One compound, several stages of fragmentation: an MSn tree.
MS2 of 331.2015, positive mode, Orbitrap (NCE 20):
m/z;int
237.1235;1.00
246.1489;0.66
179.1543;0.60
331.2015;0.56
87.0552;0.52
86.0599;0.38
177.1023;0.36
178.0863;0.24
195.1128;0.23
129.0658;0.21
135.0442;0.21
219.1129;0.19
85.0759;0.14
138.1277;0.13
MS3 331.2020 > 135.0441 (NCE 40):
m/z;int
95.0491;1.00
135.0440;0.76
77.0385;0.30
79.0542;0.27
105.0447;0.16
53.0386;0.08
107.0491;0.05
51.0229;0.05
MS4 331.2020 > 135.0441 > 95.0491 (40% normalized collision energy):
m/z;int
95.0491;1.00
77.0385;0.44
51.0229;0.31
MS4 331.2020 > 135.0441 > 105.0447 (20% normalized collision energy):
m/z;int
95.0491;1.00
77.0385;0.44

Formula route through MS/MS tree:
C19H27N2O3+ -(C11H20N2O)-> C8H7O2+ -(C2O)-> C6H7O+
adduct: [M+H]+
formula: C19H26N2O3
smiles: N1(C(=O)c2occ3c2CCC3)CCN(C(C)=O)C2(CCCCC2)C1
